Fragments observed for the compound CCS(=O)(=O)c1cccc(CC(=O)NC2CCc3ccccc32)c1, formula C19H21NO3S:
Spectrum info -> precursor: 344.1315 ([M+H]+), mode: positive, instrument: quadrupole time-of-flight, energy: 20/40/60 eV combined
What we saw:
90.0466 2
91.0548 8
115.0549 19
117.0705 100
155.0167 3
183.0481 16
211.0428 6
228.0693 11
CCS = 180.6
